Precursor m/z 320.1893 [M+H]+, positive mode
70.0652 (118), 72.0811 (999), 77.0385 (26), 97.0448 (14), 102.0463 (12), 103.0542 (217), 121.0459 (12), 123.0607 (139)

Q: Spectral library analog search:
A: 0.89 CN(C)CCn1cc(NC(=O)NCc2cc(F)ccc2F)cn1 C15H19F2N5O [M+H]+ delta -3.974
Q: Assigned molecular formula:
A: C16H22FN5O
Q: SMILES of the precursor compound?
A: c1cc(NC(=O)NCCc2cccc(F)c2)nn1CCN(C)C
Q: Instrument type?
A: Bruker timsTOF Pro 2
Q: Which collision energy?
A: 60 eV
